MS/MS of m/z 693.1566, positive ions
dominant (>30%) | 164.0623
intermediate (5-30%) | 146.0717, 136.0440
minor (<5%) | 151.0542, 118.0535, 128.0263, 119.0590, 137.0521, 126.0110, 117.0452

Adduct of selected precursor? [2M+H]+. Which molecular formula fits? C15H12ClFN6O. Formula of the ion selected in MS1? C30H25Cl2F2N12O2+. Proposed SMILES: c1ccc(Cl)c(NC(=O)CNc2cc(-n3cnnn3)ccc2F)c1. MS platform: Bruker timsTOF Pro 2. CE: 60 eV. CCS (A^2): 236.9.
